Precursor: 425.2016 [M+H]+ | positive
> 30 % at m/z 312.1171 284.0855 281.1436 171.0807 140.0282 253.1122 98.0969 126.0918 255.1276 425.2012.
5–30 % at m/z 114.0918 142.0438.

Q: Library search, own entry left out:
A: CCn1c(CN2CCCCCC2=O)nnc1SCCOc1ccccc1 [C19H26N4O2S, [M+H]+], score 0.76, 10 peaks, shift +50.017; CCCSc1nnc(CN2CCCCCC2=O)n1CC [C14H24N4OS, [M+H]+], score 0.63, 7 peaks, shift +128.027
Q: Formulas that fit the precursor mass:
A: C15H32F3N2O6P (-1.6 ppm), C23H28N4O2S (+2.4 ppm), C18H26ClFN8O (+9.7 ppm); 137 CHNOPSFCl formulas within 10 ppm
Q: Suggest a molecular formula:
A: C23H28N4O2S
Q: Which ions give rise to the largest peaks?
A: 312.1171 C17H18N3OS+, 284.0855 C15H14N3OS+, 281.1436 C13H21N4OS+, 253.1122 C11H17N4OS+, 171.0807 C12H11O+, 140.0282 C5H6N3S+, 126.0918 C7H12NO+, 98.0969 C6H12N+
Q: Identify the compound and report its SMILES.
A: CCn1c(CN2CCCCCC2=O)nnc1SCCOc1ccc2ccccc2c1
Q: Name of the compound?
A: 1-[(4-ethyl-5-{[2-(naphthalen-2-yloxy)ethyl]sulfanyl}-4H-1,2,4-triazol-3-yl)methyl]azepan-2-one
Q: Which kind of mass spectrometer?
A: Bruker timsTOF Pro 2
Q: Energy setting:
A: 40 eV
Q: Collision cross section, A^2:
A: 207.8
